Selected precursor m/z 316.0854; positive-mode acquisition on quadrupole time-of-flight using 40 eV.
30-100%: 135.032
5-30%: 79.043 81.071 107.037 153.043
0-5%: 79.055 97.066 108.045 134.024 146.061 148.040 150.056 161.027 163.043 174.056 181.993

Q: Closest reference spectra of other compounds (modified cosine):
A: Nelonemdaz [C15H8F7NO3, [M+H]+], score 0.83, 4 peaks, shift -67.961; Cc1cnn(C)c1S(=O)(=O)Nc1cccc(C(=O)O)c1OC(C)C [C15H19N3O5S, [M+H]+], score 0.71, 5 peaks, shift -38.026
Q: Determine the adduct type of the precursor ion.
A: [M+H]+
Q: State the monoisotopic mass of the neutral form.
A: 315.0777
Q: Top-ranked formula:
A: C13H17NO6S
Q: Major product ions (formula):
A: 135.032 C7H5NO2+, 107.037 C6H5NO+, 81.071 C6H9+
Q: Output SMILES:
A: O=C(O)c1cccc(NS(=O)(=O)CC2CCCCO2)c1O
